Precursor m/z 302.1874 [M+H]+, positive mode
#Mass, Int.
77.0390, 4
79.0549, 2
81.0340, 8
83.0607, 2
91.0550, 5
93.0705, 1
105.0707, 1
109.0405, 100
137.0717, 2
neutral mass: 301.1790
candidate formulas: C10H23N9S (+1.4 ppm), C17H23N3O2 (+3.6 ppm), C14H27N3O2S (-7.6 ppm), C12H21F2N7 (-8.4 ppm); 17 CHNOPSFCl formulas within 10 ppm
formula: C17H23N3O2
precursor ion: C17H24N3O2+
smiles: CCn1nc(C)cc1C(=O)N1CCC(C)CC1c1ccco1
name: 1-(1-ethyl-3-methyl-1H-pyrazole-5-carbonyl)-2-(furan-2-yl)-4-methylpiperidine
instrument: Bruker timsTOF Pro 2
collision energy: 60 eV
